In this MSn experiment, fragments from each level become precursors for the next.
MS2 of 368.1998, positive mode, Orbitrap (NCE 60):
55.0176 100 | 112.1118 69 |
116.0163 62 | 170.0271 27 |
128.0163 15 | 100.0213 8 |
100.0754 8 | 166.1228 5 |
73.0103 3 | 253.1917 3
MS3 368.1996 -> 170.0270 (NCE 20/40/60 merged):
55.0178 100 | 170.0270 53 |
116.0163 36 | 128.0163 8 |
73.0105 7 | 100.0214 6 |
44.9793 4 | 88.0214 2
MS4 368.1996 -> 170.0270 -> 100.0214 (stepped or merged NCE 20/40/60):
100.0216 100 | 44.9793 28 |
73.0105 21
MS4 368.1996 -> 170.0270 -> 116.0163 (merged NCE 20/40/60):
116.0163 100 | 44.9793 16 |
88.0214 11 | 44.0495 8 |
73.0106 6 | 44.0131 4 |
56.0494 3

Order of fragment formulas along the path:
C18H30N3O3S+ -(C11H22N2O)-> C7H8NO2S+ -(C3H2O2)-> C4H6NS+
C18H30N3O3S+ -(C11H22N2O)-> C7H8NO2S+ -(C3H2O)-> C4H6NOS+
1. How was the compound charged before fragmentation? [M+H]+
2. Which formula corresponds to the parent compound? C18H29N3O3S
3. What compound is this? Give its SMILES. Cc1csc(=O)n1CCC(=O)N1CCC(CCN2CCOCC2)CC1
